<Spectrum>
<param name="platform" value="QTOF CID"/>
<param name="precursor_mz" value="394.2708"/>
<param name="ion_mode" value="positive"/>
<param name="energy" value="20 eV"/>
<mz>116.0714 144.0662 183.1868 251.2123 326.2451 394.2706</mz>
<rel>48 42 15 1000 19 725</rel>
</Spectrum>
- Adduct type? [M+H]+
- Formula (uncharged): C21H35N3O4
- Deduce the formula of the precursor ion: C21H36N3O4+
- Write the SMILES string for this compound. N(C(=O)COC)C(C)C(=O)N1CCCC(C2CCN(C(=O)C3CC3)CC2)CC1
